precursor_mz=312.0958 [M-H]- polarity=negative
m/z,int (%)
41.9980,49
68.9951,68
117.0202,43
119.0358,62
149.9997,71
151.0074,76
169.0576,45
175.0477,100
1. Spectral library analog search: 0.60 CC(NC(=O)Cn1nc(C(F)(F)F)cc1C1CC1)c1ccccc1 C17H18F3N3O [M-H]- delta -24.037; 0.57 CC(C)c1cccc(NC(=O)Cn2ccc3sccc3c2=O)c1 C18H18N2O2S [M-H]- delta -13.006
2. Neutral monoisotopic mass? 313.1038
3. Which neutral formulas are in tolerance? C13H25Cl2NOS (-1.0 ppm), C14H14F3N3O2 (-2.3 ppm), C9H20N3O7P (-2.6 ppm); 23 CHNOPSFCl formulas within 5 ppm
4. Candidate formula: C14H14F3N3O2
5. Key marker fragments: 41.9980 = cyanate
6. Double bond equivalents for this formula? 8
7. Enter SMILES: O=C(Cn1nc(C(F)(F)F)cc1C1CC1)NCc1ccco1
8. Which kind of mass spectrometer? Orbitrap ID-X
9. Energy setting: NCE 60%
